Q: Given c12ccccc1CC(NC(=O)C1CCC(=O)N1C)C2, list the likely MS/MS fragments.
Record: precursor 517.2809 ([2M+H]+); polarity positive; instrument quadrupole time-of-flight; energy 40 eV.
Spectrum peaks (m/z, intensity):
98.0609:48 "C5H8NO+";
134.0966:3 "C9H12N+";
241.1355:3 "C15H17N2O+";
259.1454:100 "C15H19N2O2+"
